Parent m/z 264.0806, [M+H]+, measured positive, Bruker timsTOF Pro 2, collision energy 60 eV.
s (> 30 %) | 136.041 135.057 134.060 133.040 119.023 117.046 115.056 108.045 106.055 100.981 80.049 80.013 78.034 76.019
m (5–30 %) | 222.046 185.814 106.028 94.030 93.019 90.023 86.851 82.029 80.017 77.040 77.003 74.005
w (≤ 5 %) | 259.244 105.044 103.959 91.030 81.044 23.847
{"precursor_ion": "C12H14N3O2S+", "fragments": "135.057 C7H7N2O+; 133.040 C7H5N2O+; 119.023 C6H3N2O+; 117.046 C7H5N2+; 78.034 C5H4N+", "formula": "C12H13N3O2S", "rdbe": "8", "smiles": "Cc1noc2ncc(C(=O)N3CCSCC3)cc12"}
